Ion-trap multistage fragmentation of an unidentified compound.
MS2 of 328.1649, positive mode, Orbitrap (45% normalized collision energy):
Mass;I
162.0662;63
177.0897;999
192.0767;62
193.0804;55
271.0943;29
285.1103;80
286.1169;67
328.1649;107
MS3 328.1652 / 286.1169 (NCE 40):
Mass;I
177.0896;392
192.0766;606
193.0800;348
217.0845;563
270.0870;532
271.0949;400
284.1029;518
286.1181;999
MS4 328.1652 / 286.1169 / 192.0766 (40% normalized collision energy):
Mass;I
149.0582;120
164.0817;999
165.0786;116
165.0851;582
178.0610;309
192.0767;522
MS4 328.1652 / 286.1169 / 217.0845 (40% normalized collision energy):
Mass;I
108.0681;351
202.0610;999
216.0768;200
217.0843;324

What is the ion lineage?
C18H22N3O3+, minus C3H6 gives C15H16N3O3+, minus C6H6O gives C9H10N3O2+
ADDUCT: [M+H]+
FORMULA: C18H21N3O3
SMILES: C(C)COc1cccc(Oc2cc3c(cc2N)n(C)c(=O)n3C)c1
